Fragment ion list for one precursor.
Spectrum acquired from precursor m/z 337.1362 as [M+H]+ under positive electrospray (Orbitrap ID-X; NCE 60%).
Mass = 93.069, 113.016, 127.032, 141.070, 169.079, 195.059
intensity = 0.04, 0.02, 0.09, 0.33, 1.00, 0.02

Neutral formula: C20H20N2OS
SMILES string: C1CC(C)Cc2sc(NC(=O)Cc3cccc4ccccc34)nc21
